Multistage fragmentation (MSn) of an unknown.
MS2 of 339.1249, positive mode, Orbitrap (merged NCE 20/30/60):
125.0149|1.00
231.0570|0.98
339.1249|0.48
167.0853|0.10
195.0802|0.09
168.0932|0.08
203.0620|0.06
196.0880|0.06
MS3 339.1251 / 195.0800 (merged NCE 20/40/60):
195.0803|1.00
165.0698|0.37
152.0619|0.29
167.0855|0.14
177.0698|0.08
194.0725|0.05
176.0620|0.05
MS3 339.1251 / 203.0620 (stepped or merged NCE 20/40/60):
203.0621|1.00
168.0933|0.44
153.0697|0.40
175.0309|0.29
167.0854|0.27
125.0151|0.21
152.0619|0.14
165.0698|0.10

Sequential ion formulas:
C20H20ClN2O+, minus C6H9ClN2 gives C14H11O+
C20H20ClN2O+, minus C7H8N2O gives C13H12Cl+
Q: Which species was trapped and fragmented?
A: [M+H]+
Q: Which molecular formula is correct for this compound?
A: C20H19ClN2O
Q: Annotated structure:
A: c1ccc(COc2cccc(CNCc3cccnc3)c2)c(Cl)c1
